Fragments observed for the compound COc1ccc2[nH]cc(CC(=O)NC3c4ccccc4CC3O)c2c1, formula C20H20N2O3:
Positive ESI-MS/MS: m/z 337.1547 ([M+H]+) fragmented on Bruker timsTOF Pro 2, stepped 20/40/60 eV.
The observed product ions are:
|ProductMz|Relative|ion|
|:-:|:-:|:-:|
|77.0391|2|C6H5+|
|79.0549|2|C6H7+|
|103.0549|3|C8H7+|
|105.0706|10|C8H9+|
|115.0551|3|C9H7+|
|117.0581|8|C8H7N+|
|133.0658|28|C9H9O+|
|145.0532|18|C9H7NO+|
|160.0768|100|C10H10NO+|
|188.0719|9|C11H10NO2+|
|205.0981|16|C11H13N2O2+|
|274.1241|5|C19H16NO+|
|292.1351|2|C19H18NO2+|
